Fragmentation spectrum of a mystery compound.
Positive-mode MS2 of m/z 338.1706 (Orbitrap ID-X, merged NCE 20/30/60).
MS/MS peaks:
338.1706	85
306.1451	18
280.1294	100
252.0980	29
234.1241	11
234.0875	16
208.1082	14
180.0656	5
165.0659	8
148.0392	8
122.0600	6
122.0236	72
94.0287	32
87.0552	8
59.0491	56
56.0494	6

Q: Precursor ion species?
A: [M+H]+
Q: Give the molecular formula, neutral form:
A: C16H23N3O5
Q: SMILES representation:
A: CCOC(=O)N1CCN(C(=O)c2ccnc(OCCOC)c2)CC1
